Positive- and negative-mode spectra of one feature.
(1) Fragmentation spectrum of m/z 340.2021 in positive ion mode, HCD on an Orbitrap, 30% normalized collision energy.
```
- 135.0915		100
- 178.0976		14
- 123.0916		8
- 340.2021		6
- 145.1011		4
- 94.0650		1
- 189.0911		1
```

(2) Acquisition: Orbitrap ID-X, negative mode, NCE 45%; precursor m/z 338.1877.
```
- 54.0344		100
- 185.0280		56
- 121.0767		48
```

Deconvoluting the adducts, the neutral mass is 339.1948 from 340.2021 as [M+H]+, 339.1950 from 338.1877 as [M-H]-.
{"formula": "C20H25N3O2", "fragments": "from the [M-H]- precursor, 121.0767 C7H9N2-; 54.0344 C3H4N-", "smiles": "Cn1nc(C2CC2)cc1CNC(=O)C1CCCOC1c1ccccc1"}
